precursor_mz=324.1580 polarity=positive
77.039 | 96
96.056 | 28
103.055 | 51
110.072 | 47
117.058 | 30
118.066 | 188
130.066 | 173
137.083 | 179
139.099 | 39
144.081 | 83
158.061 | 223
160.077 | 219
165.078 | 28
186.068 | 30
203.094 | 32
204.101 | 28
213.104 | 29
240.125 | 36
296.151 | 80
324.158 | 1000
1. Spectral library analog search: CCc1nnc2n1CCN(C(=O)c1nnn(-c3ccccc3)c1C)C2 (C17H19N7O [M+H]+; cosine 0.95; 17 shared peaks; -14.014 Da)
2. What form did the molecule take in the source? [M+H]+
3. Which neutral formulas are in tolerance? C12H22F5NO3 (-3.9 ppm), C16H17N7O (+3.9 ppm), C20H21NO3 (-4.4 ppm), C8H18F5N7O (+4.4 ppm), C16H25N3S2 (+5.4 ppm); 33 CHNOPSFCl formulas within 10 ppm
4. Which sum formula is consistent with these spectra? C16H17N7O
5. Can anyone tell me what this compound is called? 5-methyl-4-{3-methyl-5H,6H,7H,8H-[1,2,4]triazolo[4,3-a]pyrazine-7-carbonyl}-1-phenyl-1H-1,2,3-triazole
6. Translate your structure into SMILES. Cc1c(C(=O)N2CCn3c(C)nnc3C2)nnn1-c1ccccc1
7. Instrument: Bruker timsTOF Pro 2
8. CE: 20/40/60 eV combined
